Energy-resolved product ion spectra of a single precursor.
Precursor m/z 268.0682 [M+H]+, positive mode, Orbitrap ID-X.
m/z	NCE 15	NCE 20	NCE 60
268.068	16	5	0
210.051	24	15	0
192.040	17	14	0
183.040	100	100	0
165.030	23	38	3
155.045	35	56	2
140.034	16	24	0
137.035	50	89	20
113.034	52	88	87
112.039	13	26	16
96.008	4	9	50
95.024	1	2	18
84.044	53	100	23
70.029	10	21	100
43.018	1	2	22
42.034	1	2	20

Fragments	183.040 C7H7N2O4+; 165.030 C7H5N2O3+; 155.045 C6H7N2O3+; 137.035 C6H5N2O2+; 113.034 C4H5N2O2+; 96.008 C4H2NO2+; 95.024 C4H3N2O+; 43.018 C2H3O+
Formula	C9H9N5O5
Smiles	[N+](=[N-])=NC1(CO)OC2C(Oc3nc(=O)ccn32)C1O
